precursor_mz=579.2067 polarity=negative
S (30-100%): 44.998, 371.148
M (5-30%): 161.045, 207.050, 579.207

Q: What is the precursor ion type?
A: [M+HCOO]-
Q: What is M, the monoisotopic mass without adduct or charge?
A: 534.2101
Q: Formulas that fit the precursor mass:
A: C19H37F2N4O7PS (-0.7 ppm), C32H27F5N2 (-1.8 ppm), C27H34O11 (-3.0 ppm), C17H37ClFN8O4PS (+3.1 ppm); 225 CHNOPSFCl formulas within 5 ppm
Q: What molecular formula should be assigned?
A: C27H34O11
Q: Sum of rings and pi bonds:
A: 11
Q: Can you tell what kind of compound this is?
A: Lignans, neolignans and related compounds > Lignan glycosides
Q: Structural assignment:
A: COc1ccc(C2OCC3C(c4ccc(OC5OC(CO)C(O)C(O)C5O)c(OC)c4)OCC23)cc1OC
Q: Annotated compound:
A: Phillyrin
Q: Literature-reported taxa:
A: Forsythia suspensa, Phillyrea latifolia, Forsythia koreana, Bupleurum wenchuanense, among others
Q: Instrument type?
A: Orbitrap ID-X
Q: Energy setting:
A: NCE 15%
